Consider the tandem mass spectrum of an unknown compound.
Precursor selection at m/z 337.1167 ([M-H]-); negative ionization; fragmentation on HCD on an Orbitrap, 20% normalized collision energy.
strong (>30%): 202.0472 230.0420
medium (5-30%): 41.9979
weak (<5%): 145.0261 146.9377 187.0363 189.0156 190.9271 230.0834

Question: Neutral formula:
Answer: C17H17F3N2O2
Question: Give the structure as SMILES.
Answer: Cc1ccc(NC(=O)NCC(O)c2ccc(C(F)(F)F)cc2)cc1
